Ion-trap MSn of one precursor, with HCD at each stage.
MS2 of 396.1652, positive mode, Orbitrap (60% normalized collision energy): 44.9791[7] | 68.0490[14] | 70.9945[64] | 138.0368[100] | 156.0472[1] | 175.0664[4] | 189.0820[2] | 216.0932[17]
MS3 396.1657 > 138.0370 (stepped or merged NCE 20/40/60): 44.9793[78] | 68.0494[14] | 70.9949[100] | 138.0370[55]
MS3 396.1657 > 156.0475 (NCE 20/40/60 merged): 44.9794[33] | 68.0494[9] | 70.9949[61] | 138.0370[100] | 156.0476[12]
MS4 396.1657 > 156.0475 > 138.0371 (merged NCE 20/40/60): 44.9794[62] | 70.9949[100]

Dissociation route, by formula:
C21H23FN5S+ -(C14H15FN4)-> C7H8NS+
Adduct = [M+H]+
Formula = C21H22FN5S
Smiles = Fc1c(-c2ccccc2)ncnc1N1CCN(Cc2csc(C3CC3)n2)CC1
